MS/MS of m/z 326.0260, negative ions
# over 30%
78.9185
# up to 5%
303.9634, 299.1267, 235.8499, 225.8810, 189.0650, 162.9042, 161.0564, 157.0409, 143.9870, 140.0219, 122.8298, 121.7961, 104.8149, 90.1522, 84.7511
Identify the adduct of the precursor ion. [M-H]-. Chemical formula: C11H14BrN5O2. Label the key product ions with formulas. 78.9185 Br-. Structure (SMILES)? CCCC(NC(=O)c1oc(Br)cc1C)c1nnn[nH]1. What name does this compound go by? 5-bromo-3-methyl-N-[1-(1H-1,2,3,4-tetrazol-5-yl)butyl]furan-2-carboxamide. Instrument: Bruker timsTOF Pro 2. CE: 60 eV. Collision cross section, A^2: 173.0.
